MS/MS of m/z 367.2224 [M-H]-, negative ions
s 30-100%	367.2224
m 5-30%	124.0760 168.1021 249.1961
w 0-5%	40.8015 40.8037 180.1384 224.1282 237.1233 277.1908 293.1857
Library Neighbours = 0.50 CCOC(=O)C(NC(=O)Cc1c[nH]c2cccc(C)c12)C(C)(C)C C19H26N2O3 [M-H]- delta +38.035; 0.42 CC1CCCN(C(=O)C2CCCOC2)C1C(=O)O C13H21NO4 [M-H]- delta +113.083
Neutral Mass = 368.2311
Candidate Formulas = C20H33FN2OS (-0.2 ppm), C14H33ClN6O3 (-1.6 ppm), C19H32N2O5 (-3.9 ppm); 18 CHNOPSFCl formulas within 5 ppm
Formula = C19H32N2O5
Precursor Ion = C19H31N2O5-
Fragments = 249.1961 C15H25N2O-, 168.1021 C9H14NO2-, 124.0760 C7H10NO-
Class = Carboxylic acids and derivatives / Amino acids, peptides, and analogues
Smiles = CCCC(NC(C)C(=O)N1C(C(=O)O)CC2CCCCC21)C(=O)OCC
Name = Perindopril
Instrument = Orbitrap ID-X
Collision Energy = NCE 20
